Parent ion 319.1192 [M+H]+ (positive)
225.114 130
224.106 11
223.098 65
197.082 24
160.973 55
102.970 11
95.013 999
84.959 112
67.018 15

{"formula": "C18H14N4O2", "precursor_ion": "C18H15N4O2+", "rdbe": "14", "name": "3-[8-(FURAN-3-CARBONYL)-5H,6H,7H,8H-IMIDAZO[1,2-A]PYRIMIDIN-2-YL]BENZONITRILE", "smiles": "N#Cc1cccc(-c2cn3c(n2)N(C(=O)c2ccoc2)CCC3)c1", "instrument": "Orbitrap ID-X", "collision_energy": "NCE 60"}
